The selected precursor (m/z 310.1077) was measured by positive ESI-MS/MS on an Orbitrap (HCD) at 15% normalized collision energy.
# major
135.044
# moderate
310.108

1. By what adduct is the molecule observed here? [M+H-H2O]+
2. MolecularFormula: C18H17NO5
3. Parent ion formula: C18H16NO4+
4. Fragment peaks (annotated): 135.044 C8H7O2+
5. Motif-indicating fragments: 135.044 = methylenedioxybenzyl or methoxybenzoyl
6. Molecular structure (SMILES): c1(OC)ccc(C(=O)NCC(O)(c2ccoc2)c2ccco2)cc1
7. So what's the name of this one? N-[2-(furan-2-yl)-2-(furan-3-yl)-2-hydroxyethyl]-4-methoxybenzamide
